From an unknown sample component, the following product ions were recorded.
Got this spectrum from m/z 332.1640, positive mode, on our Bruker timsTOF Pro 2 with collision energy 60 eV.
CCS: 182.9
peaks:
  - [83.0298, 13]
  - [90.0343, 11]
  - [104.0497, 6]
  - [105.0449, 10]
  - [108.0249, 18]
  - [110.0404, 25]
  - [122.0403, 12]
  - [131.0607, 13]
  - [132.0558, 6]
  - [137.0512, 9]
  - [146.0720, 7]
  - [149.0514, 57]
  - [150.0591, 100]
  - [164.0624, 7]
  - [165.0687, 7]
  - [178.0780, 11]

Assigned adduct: [M+H]+. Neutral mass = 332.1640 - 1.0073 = 331.1567 Da.
Taking C15H18FN7O from the 44 candidates at 10 ppm (+3.1 ppm error, RDBE 10).
Formulas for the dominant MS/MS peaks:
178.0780 C9H9FN3+, loss of C6H10N4O
122.0403 C7H5FN+, loss of C8H14N6O
110.0404 C6H5FN+, loss of C9H14N6O
108.0249 C6H3FN+, loss of C9H16N6O
90.0343 C6H4N+, loss of C9H15FN6O
Substructure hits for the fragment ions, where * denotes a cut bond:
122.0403 *CNc1ccc(F)c(*)c1
110.0404 *Nc1ccc(F)c(*)c1
108.0249 *Nc1ccc(F)c(*)c1
The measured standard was N-[(5-butyl-1,2,4-oxadiazol-3-yl)methyl]-4-fluoro-3-(5-methyl-1H-1,2,3,4-tetrazol-1-yl)aniline (C15H18FN7O), SMILES o1nc(CNc2ccc(F)c(-n3nnnc3C)c2)nc1CCCC.
